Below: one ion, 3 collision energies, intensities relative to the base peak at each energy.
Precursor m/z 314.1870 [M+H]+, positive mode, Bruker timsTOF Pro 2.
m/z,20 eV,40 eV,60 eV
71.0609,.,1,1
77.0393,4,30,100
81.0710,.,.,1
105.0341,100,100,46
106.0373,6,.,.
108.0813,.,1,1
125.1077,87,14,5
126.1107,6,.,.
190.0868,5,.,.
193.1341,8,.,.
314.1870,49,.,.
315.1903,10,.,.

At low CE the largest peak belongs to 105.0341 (C7H5O+); by high CE, 77.0393 (C6H5+) is largest.
- Candidate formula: C18H23N3O2
- Please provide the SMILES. O=C(NCCCc1nc(C2CCCCC2)no1)c1ccccc1
